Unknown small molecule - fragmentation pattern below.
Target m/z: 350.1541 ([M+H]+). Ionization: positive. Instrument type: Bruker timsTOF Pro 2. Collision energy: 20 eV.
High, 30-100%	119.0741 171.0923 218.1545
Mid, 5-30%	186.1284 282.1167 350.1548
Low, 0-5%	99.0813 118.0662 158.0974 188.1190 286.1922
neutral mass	349.1460
precursor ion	C17H24N3O3S+
fragments	282.1167 C14H20NO3S+; 171.0923 C11H11N2+; 119.0741 C8H9N+
formula	C17H23N3O3S
rdbe	8
groups	methoxy; sulfonamide; benzene ring; pyrazole
smiles	COCC1(S(=O)(=O)NCc2ccc(Cn3cccn3)cc2)CCC1
